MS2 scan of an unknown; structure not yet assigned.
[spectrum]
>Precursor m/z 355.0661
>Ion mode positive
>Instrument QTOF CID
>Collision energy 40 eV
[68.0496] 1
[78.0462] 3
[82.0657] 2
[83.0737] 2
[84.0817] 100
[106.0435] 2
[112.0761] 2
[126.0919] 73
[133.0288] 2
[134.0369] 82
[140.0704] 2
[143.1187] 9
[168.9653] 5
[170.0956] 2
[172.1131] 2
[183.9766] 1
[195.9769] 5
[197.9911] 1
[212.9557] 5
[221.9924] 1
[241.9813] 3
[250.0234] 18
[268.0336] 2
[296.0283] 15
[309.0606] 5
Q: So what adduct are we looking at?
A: [M+H]+
Q: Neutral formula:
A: C15H19BrN2O3
Q: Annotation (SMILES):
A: CC(=O)NC1CCCN(C(C(=O)O)c2ccccc2Br)C1
